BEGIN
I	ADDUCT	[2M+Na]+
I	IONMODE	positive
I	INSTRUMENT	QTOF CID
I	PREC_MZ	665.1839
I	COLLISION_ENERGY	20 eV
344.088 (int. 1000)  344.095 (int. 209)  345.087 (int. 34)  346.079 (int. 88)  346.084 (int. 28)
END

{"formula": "C15H19N3OS2"}
